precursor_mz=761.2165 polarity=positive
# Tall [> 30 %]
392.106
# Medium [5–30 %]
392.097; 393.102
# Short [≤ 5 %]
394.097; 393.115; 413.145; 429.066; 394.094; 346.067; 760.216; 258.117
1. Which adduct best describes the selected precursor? [2M+Na]+
2. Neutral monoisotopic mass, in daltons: 369.1147
3. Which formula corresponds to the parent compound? C19H19N3O3S
4. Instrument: Bruker timsTOF Pro 2
5. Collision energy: 20 eV
